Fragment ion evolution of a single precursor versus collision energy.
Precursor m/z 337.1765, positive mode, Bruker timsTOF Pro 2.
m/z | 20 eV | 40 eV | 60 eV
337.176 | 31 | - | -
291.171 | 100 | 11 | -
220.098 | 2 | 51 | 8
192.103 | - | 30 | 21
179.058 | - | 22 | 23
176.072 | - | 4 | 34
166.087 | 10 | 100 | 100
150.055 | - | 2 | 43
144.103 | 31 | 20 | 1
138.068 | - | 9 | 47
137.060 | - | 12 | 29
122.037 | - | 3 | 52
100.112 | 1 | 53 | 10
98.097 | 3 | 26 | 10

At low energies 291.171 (C16H23N2O3+) dominates the spectrum; 166.087 (C9H12NO2+) does so at high energies.
1. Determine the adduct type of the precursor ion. [M+H]+
2. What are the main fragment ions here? 291.171 C16H23N2O3+, 220.098 C12H14NO3+, 192.103 C11H14NO2+, 179.058 C9H9NO3+, 176.072 C10H10NO2+, 166.087 C9H12NO2+, 150.055 C8H8NO2+, 144.103 C7H14NO2+
3. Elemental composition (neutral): C17H24N2O5
4. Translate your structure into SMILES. CCCN(CC(=O)O)C1CCN(c2cc(OC)cc(OC)c2)C1=O
